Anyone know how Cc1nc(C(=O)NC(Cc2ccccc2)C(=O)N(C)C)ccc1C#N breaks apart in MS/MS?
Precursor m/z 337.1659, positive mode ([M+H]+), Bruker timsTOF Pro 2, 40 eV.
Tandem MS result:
mz:77.0397 | y:2 | annotation:C6H5+
mz:90.0343 | y:3 | annotation:C6H4N+
mz:91.0549 | y:2 | annotation:C7H7+
mz:103.0547 | y:30 | annotation:C8H7+
mz:117.0453 | y:100 | annotation:C7H5N2+
mz:135.0560 | y:8 | annotation:C7H7N2O+
mz:145.0404 | y:21 | annotation:C8H5N2O+
mz:219.0924 | y:3 | annotation:C15H11N2+
mz:246.1032 | y:83 | annotation:C16H12N3+
mz:264.1137 | y:11 | annotation:C16H14N3O+
Ion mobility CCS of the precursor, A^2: 182.4
